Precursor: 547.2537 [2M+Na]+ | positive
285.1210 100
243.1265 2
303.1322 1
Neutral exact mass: 262.1317
Proposed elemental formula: C14H18N2O3
MS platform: Bruker timsTOF Pro 2
Collision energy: 40 eV
CCS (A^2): 228.6
